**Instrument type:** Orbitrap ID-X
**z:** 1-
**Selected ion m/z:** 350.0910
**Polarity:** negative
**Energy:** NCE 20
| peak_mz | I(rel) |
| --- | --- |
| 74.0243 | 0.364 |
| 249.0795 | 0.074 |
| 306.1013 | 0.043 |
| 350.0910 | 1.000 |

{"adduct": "[M-H]-", "formula": "C16H18ClN3O4", "precursor_ion": "C16H17ClN3O4-", "fragments": "306.1013 C15H17ClN3O2-, 249.0795 C13H14ClN2O-, 74.0243 C2H4NO2-", "neutral_losses": "CO2 (carbon dioxide) to 306.1013", "smiles": "O=C(O)CNC(=O)CN1CCC(c2nc3cc(Cl)ccc3o2)CC1"}
